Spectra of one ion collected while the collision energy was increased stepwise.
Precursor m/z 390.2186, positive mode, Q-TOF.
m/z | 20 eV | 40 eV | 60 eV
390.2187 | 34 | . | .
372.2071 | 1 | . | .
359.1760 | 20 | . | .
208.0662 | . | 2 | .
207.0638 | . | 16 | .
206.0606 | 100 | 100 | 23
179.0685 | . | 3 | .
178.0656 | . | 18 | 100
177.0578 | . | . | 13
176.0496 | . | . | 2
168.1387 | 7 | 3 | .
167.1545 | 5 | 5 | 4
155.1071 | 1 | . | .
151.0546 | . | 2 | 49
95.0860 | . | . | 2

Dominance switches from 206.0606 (C14H8NO+) to 178.0656 (C13H8N+) across the collision energy range.
Adduct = [M+H]+
Formula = C24H27N3O2
Smiles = CNC(=O)CC1(CNC(=O)c2ccccc2-c2ccccc2C#N)CCCCC1
